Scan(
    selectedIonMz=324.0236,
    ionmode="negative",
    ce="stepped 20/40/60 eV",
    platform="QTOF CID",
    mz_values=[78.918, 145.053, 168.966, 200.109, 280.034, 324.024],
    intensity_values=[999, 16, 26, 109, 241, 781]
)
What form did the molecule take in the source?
[M-H]-
Monoisotopic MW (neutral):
325.0314
Formula:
C14H16BrNO3
What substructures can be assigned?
carboxylic acid; amide; benzene ring; aryl bromide
Connectivity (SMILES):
Cc1ccc(Br)cc1C(=O)NC(CC1CC1)C(=O)O
